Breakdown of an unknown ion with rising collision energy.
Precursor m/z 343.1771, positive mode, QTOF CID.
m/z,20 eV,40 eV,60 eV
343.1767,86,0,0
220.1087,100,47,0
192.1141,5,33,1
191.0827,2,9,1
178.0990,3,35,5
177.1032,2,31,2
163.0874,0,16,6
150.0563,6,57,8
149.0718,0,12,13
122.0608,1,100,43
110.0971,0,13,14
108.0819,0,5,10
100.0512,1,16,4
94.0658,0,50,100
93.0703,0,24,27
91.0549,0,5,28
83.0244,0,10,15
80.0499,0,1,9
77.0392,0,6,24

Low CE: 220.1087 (C11H14N3O2+) most intense. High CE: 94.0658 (C6H8N+) most intense.
Q: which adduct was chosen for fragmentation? [M+H]+. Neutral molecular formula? C18H22N4O3. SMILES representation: Cc1nnc(C23CCCC2CN(C(=O)c2oc(C4CC4)nc2C)C3)o1.
